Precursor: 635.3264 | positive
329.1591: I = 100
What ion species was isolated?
[2M+Na]+
Which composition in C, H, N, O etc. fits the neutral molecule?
C15H22N4O3
Top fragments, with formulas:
329.1591 C15H22N4NaO3+
Instrument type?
Bruker timsTOF Pro 2
Which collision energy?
40 eV
CCS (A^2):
263.2
